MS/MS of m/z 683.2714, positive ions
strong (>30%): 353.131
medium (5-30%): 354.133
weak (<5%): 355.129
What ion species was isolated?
[2M+Na]+
What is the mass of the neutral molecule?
330.1402
Proposed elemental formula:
C18H22N2O2S
Instrument:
Bruker timsTOF Pro 2
Which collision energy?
40 eV
Collision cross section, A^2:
257.9
